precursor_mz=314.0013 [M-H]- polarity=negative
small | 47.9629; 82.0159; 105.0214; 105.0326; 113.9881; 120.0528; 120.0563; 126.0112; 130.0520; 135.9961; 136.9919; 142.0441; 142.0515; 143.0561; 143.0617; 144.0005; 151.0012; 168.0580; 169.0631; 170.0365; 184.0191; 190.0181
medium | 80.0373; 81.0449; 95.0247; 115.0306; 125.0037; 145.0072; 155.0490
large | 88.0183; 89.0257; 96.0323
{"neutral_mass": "315.0081", "candidate_formulas": "C11H10ClN3O4S (+1.7 ppm), C8H14Cl2F3NO2S (+3.6 ppm), C10H13ClF2NO2PS (+7.8 ppm); 77 CHNOPSFCl formulas within 10 ppm", "formula": "C11H10ClN3O4S", "precursor_ion": "C11H9ClN3O4S-", "fragments": "145.0072 C4H5N2O2S-, 88.0183 C6H2N-, 81.0449 C4H5N2-", "groups": "carboxylic acid, aniline nitrogen, sulfonamide, benzene ring, imidazole, aryl chloride", "smiles": "Cn1cnc(S(=O)(=O)Nc2ccc(C(=O)O)c(Cl)c2)c1", "instrument": "Bruker timsTOF Pro 2", "collision_energy": "60 eV", "ccs": "178.6"}
